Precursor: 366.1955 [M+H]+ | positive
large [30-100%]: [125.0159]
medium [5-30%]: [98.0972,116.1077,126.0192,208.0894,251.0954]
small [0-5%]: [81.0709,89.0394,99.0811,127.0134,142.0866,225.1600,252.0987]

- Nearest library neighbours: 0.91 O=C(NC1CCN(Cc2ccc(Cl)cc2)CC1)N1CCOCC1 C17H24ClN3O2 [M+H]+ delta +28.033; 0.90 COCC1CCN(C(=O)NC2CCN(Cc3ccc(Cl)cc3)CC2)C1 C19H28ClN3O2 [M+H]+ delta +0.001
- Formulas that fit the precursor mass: C16H31NO6S (+2.8 ppm), C19H28ClN3O2 (+3.3 ppm), C14H29Cl2N7 (+5.7 ppm), C19H25F2N3O2 (-8.9 ppm); 42 CHNOPSFCl formulas within 10 ppm
- What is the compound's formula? C19H28ClN3O2
- Assign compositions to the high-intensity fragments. 251.0954 C13H16ClN2O+; 125.0159 C7H6Cl+; 98.0972 C6H12N+
- Anyone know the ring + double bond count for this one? 7
- Which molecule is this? N-{1-[(4-chlorophenyl)methyl]piperidin-4-yl}-3-(1-hydroxyethyl)pyrrolidine-1-carboxamide
- SMILES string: CC(O)C1CCN(C(=O)NC2CCN(Cc3ccc(Cl)cc3)CC2)C1
- MS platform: Bruker timsTOF Pro 2
- Collision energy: 40 eV
